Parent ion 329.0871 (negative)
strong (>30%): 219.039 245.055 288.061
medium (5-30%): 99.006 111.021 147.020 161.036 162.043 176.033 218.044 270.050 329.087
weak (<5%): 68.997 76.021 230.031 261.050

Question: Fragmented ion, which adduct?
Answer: [M-H]-
Question: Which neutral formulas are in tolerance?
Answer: C13H13F3N4O3 (+1.2 ppm), C18H16ClFN2O (+2.6 ppm), C9H20FN4O4PS (+5.1 ppm), C12H23FO5S2 (-8.2 ppm), C17H24Cl2S (-9.7 ppm); 76 CHNOPSFCl formulas within 10 ppm
Question: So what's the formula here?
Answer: C13H13F3N4O3
Question: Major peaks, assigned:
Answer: 245.055 C10H8F3N2O2-, 219.039 C8H6F3N2O2-, 176.033 C7H5F3NO-, 162.043 C8H6N2O2-, 147.020 C7H3N2O2-
Question: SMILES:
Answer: N(C(=O)c1ccc(OCC(F)(F)F)nc1)C(C)c1nc(C)no1
Question: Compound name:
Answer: N-[1-(3-methyl-1,2,4-oxadiazol-5-yl)ethyl]-6-(2,2,2-trifluoroethoxy)pyridine-3-carboxamide
Question: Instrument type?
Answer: Bruker timsTOF Pro 2
Question: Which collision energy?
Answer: stepped 20/40/60 eV
Question: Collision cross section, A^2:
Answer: 179.1
